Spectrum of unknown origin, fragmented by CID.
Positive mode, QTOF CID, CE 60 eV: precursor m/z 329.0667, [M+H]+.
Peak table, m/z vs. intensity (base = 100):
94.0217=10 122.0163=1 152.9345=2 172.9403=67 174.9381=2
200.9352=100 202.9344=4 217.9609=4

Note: [M+H]+ assumed; M = 329.0667 - 1.0073 = 328.0594 Da.
The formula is C14H18BrFN2O (+2.3 ppm, RDBE 6).
Going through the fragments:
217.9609 C7H6BrFNO+, loss of C7H13N
200.9352 C7H3BrFO+, loss of C7H16N2
172.9403 C6H3BrF+, loss of C8H16N2O
94.0217 C6H3F+, loss of C8H16BrN2O
Observed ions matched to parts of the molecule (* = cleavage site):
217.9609 *NC(=O)c1cc(Br)ccc1F
200.9352 *C(=O)c1cc(Br)ccc1F
172.9403 *c1cc(Br)ccc1F
94.0217 *c1ccc(F)c(*)c1
Structure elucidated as CN(C)C1CCCC1NC(=O)c1cc(Br)ccc1F; its formula is C14H18BrFN2O.
